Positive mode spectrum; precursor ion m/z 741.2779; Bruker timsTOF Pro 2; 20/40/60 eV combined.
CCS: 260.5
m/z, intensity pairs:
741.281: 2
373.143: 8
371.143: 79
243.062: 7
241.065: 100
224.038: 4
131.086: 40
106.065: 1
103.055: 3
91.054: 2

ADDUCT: [2M+H]+
FORMULA: C20H22N2O3S
FRAGMENTS: 224.038 C10H10NO3S+; 131.086 C10H11+; 103.055 C8H7+
SMILES: O=C(NC1(c2ccccc2)CCC1)c1ccc(N2CCCS2(=O)=O)cc1
